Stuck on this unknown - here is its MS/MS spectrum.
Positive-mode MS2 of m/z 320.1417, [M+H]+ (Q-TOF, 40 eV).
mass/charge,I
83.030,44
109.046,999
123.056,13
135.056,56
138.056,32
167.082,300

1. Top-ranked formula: C16H18FN3O3
2. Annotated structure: COC(=O)c1c(C)nn(CC(=O)NCc2ccccc2F)c1C
